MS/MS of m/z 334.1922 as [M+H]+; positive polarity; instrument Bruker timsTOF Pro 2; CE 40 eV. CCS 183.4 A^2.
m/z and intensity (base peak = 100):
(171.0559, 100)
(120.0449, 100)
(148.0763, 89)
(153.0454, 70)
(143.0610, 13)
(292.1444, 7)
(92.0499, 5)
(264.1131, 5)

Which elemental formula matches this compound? C21H23N3O
Key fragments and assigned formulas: 292.1444 C18H18N3O+; 264.1131 C16H14N3O+; 171.0559 C10H7N2O+; 153.0454 C10H5N2+; 148.0763 C9H10NO+; 143.0610 C9H7N2+; 120.0449 C7H6NO+; 92.0499 C6H6N+
Best-matching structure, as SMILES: c1cc(N(CC)C(C)C)ccc1C(=O)N1CCc2ccc(C#N)cc21
Give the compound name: 1-{4-[ethyl(propan-2-yl)amino]benzoyl}-2,3-dihydro-1H-indole-6-carbonitrile
